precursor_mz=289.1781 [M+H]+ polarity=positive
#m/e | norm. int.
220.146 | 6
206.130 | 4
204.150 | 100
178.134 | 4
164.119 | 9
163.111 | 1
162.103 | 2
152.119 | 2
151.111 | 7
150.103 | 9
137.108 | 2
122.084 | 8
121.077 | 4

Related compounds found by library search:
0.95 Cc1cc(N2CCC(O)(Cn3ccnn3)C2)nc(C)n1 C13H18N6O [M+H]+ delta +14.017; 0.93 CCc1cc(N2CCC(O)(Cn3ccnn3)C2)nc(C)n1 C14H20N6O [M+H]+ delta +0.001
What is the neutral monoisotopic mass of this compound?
288.1699
Empirical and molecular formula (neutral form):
C14H20N6O
Structure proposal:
CCc1nc(C)cc(N2CCC(O)(Cn3ccnn3)C2)n1
Known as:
1-(2-ethyl-6-methylpyrimidin-4-yl)-3-[(1H-1,2,3-triazol-1-yl)methyl]pyrrolidin-3-ol
Which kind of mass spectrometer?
Bruker timsTOF Pro 2
CE:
40 eV
Collision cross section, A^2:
169.3
